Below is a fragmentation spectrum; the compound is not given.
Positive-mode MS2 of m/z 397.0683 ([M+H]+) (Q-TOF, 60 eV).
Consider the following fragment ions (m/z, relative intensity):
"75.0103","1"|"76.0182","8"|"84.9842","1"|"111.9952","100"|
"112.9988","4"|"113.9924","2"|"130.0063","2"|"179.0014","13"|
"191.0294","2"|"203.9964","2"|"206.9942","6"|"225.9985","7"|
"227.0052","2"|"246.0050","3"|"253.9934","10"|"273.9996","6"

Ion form [M+H]+; neutral M computed as 397.0683 - 1.0073 = 396.0610.
Even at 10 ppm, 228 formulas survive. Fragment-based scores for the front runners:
C12H10ClFN10O3 +0.1 ppm, 100%
C11H10FN10O4P +0.5 ppm, 100%
C10H12ClF3N10S +0.6 ppm, 100%
C13H14ClN8O3P -1.2 ppm, 100%
C17H12ClF3N4O2 +2.4 ppm, 100%
Same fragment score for C17H12ClF3N4O2 and C12H10ClFN10O3; reported formula C17H12ClF3N4O2 (error +2.4 ppm, RDBE 12).
Product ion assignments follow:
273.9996 C10H4ClF3N3O+, loss of C7H9NO
76.0182 C5H2N+, loss of C12H11ClF3N3O2
For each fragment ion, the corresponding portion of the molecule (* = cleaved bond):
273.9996 *C(=O)c1cnn(-c2ncccc2Cl)c1C(F)(F)F
76.0182 *c1cccnc1*
Formula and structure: C17H12ClF3N4O2; COc1ccccc1NC(=O)c1cnn(-c2ncccc2Cl)c1C(F)(F)F
